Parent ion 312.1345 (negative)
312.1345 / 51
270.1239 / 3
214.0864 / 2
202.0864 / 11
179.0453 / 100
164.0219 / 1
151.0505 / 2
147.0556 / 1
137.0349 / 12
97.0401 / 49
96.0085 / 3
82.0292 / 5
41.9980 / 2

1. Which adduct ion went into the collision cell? [M-H]-
2. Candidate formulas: C9H23N5O5S (-0.7 ppm), C17H19N3O3 (-2.8 ppm), C8H21FN7O3P (-3.1 ppm); 17 CHNOPSFCl formulas within 5 ppm
3. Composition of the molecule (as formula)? C17H19N3O3
4. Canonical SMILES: CCc1ccc(N2CC(C(=O)Nc3cc(C)on3)CC2=O)cc1
5. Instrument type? Orbitrap ID-X
6. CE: NCE 20%
